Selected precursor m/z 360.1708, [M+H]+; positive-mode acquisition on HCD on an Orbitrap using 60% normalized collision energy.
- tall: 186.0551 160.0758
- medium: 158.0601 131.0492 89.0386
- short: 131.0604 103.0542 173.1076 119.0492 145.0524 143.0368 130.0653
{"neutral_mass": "359.1634", "precursor_ion": "C22H22N3O2+", "fragments": "186.0551 C11H8NO2+, 160.0758 C10H10NO+, 158.0601 C10H8NO+", "formula": "C22H21N3O2", "rdbe": "14", "groups": "amide, benzene ring, pyridine, indole", "smiles": "CC(C)n1ccc2c(NC(=O)c3cn(C)c(=O)c4ccccc34)cccc21"}
